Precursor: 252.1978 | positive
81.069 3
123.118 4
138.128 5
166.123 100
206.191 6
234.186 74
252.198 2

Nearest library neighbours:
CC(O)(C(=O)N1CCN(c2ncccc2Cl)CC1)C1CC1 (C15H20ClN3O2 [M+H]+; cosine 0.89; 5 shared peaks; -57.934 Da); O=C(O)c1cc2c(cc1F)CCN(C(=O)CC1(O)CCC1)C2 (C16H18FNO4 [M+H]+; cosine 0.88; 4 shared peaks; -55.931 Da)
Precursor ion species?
[M+H]+
Possible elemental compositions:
C12H26FNO3 (+3.4 ppm), C8H25N7S (+5.2 ppm), C10H23F2N5 (-6.5 ppm), C15H25NO2 (+7.9 ppm)
Neutral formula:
C15H25NO2
Major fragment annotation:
234.186 C15H24NO+, 206.191 C14H24N+, 166.123 C10H16NO+
Functional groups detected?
amide; alcohol; piperidine
Q: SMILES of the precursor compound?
CC(O)(C(=O)N1CCC2(CCCC2)CC1)C1CC1
Identify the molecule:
1-{8-azaspiro[4.5]decan-8-yl}-2-cyclopropyl-2-hydroxypropan-1-one
Instrument:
Bruker timsTOF Pro 2
Collision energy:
20 eV
CCS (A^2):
159.9
